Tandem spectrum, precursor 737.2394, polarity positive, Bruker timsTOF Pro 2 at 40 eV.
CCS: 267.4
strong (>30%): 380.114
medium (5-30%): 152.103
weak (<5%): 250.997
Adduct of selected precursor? [2M+Na]+. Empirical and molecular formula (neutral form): C16H23NO6S. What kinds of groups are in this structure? carboxylic acid, alcohol, methoxy, sulfonamide, benzene ring. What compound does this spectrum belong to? 2-(2-{[(2-hydroxycyclohexyl)methyl]sulfamoyl}-5-methoxyphenyl)acetic acid. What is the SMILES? COc1ccc(S(=O)(=O)NCC2CCCCC2O)c(CC(=O)O)c1.
